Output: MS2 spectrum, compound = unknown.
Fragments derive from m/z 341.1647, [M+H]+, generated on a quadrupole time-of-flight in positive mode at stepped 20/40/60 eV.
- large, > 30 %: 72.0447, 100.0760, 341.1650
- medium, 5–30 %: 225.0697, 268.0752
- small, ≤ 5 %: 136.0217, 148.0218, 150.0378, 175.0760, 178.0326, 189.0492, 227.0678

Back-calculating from [M+H]+, 341.1647 - 1.0073 yields a neutral mass of 340.1574 Da.
Taking C15H24N4O3S from the 46 candidates at 10 ppm (+1.5 ppm error, RDBE 6).
Formulas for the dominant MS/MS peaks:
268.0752 C11H14N3O3S+, loss of diethylamine (C4H11N)
225.0697 C10H13N2O2S+, loss of C5H12N2O
100.0760 C5H10NO+, loss of C10H15N3O2S
72.0447 C3H6NO+, loss of C12H19N3O2S
Answer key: N,N-diethyl-4-(2-sulfamoylphenyl)piperazine-1-carboxamide (C15H24N4O3S); SMILES CCN(CC)C(=O)N1CCN(c2ccccc2S(N)(=O)=O)CC1
